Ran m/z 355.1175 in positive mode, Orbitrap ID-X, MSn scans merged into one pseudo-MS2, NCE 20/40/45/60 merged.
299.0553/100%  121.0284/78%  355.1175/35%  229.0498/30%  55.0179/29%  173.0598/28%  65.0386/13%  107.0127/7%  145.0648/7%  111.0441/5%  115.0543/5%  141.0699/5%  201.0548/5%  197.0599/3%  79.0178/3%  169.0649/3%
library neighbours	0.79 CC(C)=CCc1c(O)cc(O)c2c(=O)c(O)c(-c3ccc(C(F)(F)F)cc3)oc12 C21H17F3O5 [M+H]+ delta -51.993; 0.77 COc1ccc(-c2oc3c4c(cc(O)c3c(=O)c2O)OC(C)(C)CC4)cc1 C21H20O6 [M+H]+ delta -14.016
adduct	[M+H-H2O]+
formula	C20H20O7
fragments	299.0553 C16H11O6+; 229.0498 C13H9O4+; 55.0179 C3H3O+
rdbe	11
smiles	CC(C)(O)CCc1c(O)cc(O)c2c(=O)c(O)c(-c3ccc(O)cc3)oc12
name	Noricaritin
main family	Fabaceae
